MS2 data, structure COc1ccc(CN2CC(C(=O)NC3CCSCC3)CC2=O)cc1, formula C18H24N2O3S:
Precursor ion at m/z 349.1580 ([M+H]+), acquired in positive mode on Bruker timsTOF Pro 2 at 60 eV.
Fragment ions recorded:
m/z,Abund,label
77.039,0.17,C6H5+
78.046,0.11,C6H6+
91.055,0.14,C7H7+
101.042,0.05,C5H9S+
106.041,0.03,C7H6O+
121.065,1.00,C8H9O+
